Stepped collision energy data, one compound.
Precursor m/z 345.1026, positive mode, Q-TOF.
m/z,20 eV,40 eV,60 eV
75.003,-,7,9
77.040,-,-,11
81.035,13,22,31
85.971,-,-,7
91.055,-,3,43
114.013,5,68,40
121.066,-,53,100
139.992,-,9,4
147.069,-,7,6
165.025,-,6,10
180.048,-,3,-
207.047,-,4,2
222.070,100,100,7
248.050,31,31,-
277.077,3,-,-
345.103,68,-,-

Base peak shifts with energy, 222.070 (C10H12N3OS+) first, then 121.066 (C8H9O+) at the top of the ramp.
ADDUCT	[M+H]+
FORMULA	C16H16N4O3S
SMILES	COc1cccc(Cc2nnc(NC(=O)NCc3ccco3)s2)c1
